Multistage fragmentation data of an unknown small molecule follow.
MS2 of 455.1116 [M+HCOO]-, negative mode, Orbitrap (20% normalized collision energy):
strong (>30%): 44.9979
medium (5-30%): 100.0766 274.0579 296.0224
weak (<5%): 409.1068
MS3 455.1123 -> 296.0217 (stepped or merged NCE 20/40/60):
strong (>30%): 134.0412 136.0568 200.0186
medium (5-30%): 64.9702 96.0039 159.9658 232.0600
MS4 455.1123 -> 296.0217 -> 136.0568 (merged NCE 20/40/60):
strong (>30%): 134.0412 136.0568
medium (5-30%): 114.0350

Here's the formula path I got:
C20H24FN2O5S2- -(C7H13NO3)-> C13H11FNO2S2- -(C5H4O2S2)-> C8H7FN-
formula	C19H23FN2O3S2
smiles	CC(C)(C)C(=O)NCCc1ccc(S(=O)(=O)N2CCc3cc(F)ccc32)s1
